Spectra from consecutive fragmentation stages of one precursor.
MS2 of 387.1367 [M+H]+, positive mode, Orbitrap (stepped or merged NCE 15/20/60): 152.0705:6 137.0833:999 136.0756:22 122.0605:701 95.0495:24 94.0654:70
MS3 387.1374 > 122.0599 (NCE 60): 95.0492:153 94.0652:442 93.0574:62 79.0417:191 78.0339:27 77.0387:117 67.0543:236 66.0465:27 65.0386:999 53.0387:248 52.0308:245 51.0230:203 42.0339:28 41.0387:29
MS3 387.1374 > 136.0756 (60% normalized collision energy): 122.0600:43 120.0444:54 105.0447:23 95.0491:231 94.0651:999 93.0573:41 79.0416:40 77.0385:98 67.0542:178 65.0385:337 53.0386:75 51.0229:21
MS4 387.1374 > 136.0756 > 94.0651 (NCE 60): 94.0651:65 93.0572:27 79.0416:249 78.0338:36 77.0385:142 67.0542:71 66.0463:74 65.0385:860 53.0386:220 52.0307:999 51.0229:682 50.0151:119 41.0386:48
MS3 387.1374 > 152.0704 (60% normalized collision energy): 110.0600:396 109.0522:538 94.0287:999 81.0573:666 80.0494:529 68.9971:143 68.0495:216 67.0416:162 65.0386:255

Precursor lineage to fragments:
C20H23N2O4S+ -(C13H15NO3S)-> C7H8NO+
C20H23N2O4S+ -(C12H13NO3S)-> C8H10NO+ -(C2H2O)-> C6H8N+
Question: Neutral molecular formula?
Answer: C20H22N2O4S
Question: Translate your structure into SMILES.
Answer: COc1ccccc1N(C)S(=O)(=O)c1ccc2c(c1)N(C(=O)C1CC1)CC2
